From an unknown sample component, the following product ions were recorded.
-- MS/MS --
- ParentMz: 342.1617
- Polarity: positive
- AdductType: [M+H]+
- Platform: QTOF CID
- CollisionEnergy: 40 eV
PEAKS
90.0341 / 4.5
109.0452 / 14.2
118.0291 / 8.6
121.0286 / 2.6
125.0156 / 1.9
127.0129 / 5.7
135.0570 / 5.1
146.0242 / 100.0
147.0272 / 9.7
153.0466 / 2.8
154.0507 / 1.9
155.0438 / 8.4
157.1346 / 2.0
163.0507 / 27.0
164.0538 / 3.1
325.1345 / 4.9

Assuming [M+H]+, what neutral mass results? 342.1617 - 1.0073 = 341.1544 Da.
Mass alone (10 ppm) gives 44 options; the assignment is C19H20FN3O2, error +1.4 ppm, RDBE 11.
Product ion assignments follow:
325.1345 C19H18FN2O2+, loss of ammonia (H3N)
163.0507 C8H7N2O2+, loss of C11H14FN
146.0242 C8H4NO2+, loss of C11H17FN2
118.0291 C7H4NO+, loss of C12H17FN2O
109.0452 C7H6F+, loss of C12H15N3O2; fluorobenzyl
90.0341 C6H4N+, loss of C13H17FN2O2
What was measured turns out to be NC(=O)Nc1cccc(C(=O)N2CCCC2Cc2ccc(F)cc2)c1, i.e. C19H20FN3O2.
